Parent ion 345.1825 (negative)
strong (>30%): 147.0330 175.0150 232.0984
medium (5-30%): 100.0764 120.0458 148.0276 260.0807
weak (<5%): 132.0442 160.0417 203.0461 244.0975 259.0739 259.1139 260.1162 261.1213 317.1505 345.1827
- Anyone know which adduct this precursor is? [M-H]-
- Possible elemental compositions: C19H26N2O4 (+1.5 ppm), C16H30ClF3O2 (+3.3 ppm), C17H25F3N2O2 (+8.6 ppm); 39 CHNOPSFCl formulas within 10 ppm
- Based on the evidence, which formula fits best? C19H26N2O4
- Peak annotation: 317.1505 C17H21N2O4-; 260.0807 C13H12N2O4-; 259.0739 C13H11N2O4-; 232.0984 C13H14NO3-; 147.0330 C8H5NO2-; 120.0458 C7H6NO-; 100.0764 C5H10NO-
- Inferred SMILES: CC(C)(C)C(=O)N1CCOc2ccc(NC(=O)C3CCOCC3)cc21
- Assigned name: N-[4-(2,2-dimethylpropanoyl)-3,4-dihydro-2H-1,4-benzoxazin-6-yl]oxane-4-carboxamide
- MS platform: Bruker timsTOF Pro 2
- Which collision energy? 40 eV
- CCS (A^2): 188.9
